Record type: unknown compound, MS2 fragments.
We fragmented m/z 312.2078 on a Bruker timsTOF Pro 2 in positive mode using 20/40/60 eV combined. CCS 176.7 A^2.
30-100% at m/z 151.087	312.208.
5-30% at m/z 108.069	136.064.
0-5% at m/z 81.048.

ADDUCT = [M+H]+
FORMULA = C19H25N3O
SMILES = CC(C)c1cc(C(=O)N2CCCC2Cc2ccccc2)nn1C
NAME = 3-(2-benzylpyrrolidine-1-carbonyl)-1-methyl-5-(propan-2-yl)-1H-pyrazole
